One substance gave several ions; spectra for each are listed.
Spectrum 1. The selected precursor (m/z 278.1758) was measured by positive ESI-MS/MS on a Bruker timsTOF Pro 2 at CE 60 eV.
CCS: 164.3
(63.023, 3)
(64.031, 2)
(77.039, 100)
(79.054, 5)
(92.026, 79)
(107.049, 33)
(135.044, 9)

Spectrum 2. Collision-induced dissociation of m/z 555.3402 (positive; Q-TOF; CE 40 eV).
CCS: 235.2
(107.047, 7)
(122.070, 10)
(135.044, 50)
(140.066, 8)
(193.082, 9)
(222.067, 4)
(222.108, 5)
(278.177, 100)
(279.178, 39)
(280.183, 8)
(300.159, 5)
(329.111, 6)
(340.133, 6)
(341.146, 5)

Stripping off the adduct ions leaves 277.1685 from 278.1758 as [M+H]+, 277.1665 from 555.3402 as [2M+H]+.
Formula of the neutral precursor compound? C16H23NO3. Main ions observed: from the [2M+H]+ precursor, 278.177 C16H24NO3+; 135.044 C8H7O2+; 107.047 C7H7O+. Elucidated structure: c1ccc(OC)cc1C(=O)N1CCCOC(C(C)C)C1.
